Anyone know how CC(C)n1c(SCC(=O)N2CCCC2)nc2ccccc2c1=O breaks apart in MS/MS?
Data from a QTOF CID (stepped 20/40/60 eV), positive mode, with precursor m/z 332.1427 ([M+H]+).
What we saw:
132.0448;1000,219.0228;770,261.0696;573,191.0280;171,72.0808;63,77.0387;61,221.0196;49,105.0335;44,104.0497;37,263.0674;36,84.0808;35,332.1429;31
Collision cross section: 178.3
